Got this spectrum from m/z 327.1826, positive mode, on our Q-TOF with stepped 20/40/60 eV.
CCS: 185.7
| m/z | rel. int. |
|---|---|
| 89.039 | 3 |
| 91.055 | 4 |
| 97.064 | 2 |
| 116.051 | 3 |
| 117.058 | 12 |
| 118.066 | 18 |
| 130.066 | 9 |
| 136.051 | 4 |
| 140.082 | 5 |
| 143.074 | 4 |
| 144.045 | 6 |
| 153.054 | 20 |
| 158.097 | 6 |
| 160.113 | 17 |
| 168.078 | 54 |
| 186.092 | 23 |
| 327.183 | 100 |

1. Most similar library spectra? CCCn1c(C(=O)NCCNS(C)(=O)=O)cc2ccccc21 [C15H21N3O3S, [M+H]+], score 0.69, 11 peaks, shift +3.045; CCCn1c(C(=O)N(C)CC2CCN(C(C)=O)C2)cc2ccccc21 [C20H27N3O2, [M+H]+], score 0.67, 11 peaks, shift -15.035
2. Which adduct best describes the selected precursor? [M+H]+
3. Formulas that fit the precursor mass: C11H22N10S (+1.1 ppm), C18H22N4O2 (+3.2 ppm), C12H24F2N4O4 (-3.8 ppm), C13H23ClN8 (+5.8 ppm), C15H26N4O2S (-7.1 ppm); 32 CHNOPSFCl formulas within 10 ppm
4. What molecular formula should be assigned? C18H22N4O2
5. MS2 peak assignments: 186.092 C12H12NO+; 168.078 C7H10N3O2+; 153.054 C6H7N3O2+
6. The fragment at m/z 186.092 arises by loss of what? C6H11N3O
7. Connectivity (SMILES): CCCn1c(C(=O)Nc2c(C)nn(C)c2OC)cc2ccccc21
